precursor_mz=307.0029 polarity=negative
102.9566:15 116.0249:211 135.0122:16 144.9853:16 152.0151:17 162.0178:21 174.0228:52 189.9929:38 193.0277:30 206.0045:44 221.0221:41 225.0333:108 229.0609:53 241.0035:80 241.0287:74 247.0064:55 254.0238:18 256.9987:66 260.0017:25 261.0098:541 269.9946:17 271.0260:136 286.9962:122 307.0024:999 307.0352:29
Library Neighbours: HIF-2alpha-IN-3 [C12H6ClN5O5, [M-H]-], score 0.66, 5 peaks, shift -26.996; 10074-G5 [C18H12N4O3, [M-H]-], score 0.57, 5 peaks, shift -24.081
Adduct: [M-H]-
Formula: C12H6ClFN4O3
Class: Benzoxadiazoles
Groups: aniline nitrogen, nitro, benzene ring, aryl fluoride, aryl chloride
Smiles: O=[N+]([O-])c1c(Nc2cc(F)cc(Cl)c2)ccc2nonc12
Instrument: Orbitrap ID-X
Collision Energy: NCE 20%
